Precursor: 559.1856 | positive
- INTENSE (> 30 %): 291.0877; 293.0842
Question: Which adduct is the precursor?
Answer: [2M+Na]+
Question: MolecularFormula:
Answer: C13H17ClN2O2
Question: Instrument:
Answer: Bruker timsTOF Pro 2
Question: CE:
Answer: 40 eV
Question: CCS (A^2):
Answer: 228.5
